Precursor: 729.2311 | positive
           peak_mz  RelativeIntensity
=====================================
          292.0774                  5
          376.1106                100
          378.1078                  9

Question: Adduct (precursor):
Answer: [2M+Na]+
Question: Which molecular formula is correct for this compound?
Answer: C16H20FN3O3S
Question: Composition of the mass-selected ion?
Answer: C32H40F2N6NaO6S2+
Question: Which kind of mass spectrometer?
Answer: Bruker timsTOF Pro 2
Question: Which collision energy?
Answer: 40 eV
Question: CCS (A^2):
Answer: 258.9
